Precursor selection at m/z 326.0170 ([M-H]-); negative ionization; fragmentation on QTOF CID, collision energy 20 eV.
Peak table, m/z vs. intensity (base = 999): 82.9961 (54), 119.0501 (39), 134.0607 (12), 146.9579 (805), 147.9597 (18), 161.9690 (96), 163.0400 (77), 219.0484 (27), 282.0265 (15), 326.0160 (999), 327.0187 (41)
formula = C13H13NO5S2
smiles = O=C(O)C(Cc1ccc(O)cc1)NS(=O)(=O)c1ccsc1
